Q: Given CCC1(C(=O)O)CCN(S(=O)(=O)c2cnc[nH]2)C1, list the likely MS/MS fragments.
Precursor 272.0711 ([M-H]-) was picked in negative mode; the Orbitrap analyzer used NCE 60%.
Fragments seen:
|m/z|Intensity %|
|-----|-----|
|41.9981|3|
|66.0218|15|
|67.0296|80|
|77.9650|100|
|82.0168|43|
|129.9837|24|
|130.9915|5|
|146.0024|91|
